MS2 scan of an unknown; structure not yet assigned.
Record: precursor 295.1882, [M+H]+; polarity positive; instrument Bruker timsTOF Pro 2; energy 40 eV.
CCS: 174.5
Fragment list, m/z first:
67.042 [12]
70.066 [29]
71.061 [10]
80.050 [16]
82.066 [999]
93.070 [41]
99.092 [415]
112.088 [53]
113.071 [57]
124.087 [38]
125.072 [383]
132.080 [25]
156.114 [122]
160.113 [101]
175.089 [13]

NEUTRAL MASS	294.1804
DIAGNOSTIC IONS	70.066 = pyrrolinium (proline/pyrrolidine immonium)
FORMULA	C13H22N6O2
RDBE	6
GROUPS	amide; tertiary amine; urea; pyrrolidine; pyrazole
SMILES	CNC(=O)NC1CCN(CC(=O)Nc2cc(C)nn2C)C1
